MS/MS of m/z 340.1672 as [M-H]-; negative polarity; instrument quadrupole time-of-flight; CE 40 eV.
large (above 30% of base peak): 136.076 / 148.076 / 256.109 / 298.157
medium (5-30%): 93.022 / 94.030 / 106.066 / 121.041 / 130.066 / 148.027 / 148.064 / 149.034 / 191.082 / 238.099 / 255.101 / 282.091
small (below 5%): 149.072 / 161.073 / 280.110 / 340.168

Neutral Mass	341.1739
Fragments	298.157 C17H20N3O2-; 256.109 C14H14N3O2-; 148.076 C9H10NO-; 136.076 C8H10NO-; 121.041 C6H5N2O-
Neutral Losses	C2H2O (ketene) to 298.157
Formula	C19H23N3O3
Rdbe	10
Groups	amide, benzene ring, pyridine
Smiles	CCCOc1cc(CNC(=O)c2ccc(C)c(NC(C)=O)c2)ccn1
Name	3-acetamido-4-methyl-N-[(2-propoxypyridin-4-yl)methyl]benzamide
